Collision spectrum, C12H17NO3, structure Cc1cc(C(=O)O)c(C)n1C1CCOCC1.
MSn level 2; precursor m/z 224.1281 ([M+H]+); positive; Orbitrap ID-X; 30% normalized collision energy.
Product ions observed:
224.1280	14	C12H18NO3+
180.1383	40	C11H18NO+
152.1069	2	C9H14NO+
152.0705	8	C8H10NO2+
150.1276	3	C10H16N+
140.0705	20	C7H10NO2+
136.1120	6	C9H14N+
122.0599	18	C7H8NO+
108.0807	69	C7H10N+
96.0807	100	C6H10N+
85.0646	18	C5H9O+
83.0490	5	C5H7O+
67.0541	63	C5H7+
57.0698	38	C4H9+
57.0334	4	C3H5O+
55.0542	21	C4H7+
43.0178	28	C2H3O+
41.0386	5	C3H5+
